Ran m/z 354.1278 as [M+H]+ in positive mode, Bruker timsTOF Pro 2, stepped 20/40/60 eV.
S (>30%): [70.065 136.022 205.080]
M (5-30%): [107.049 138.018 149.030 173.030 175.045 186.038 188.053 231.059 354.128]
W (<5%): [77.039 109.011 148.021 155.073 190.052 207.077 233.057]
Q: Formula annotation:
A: C19H19N3O2S
Q: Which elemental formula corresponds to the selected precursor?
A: C19H20N3O2S+
Q: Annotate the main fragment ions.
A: 231.059 C12H11N2OS+; 205.080 C11H13N2S+; 188.053 C11H10NS+; 136.022 C7H6NS+; 70.065 C4H8N+
Q: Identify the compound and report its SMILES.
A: n1c(C2CCCN2C(=O)NCc2cccc(O)c2)sc2ccccc12
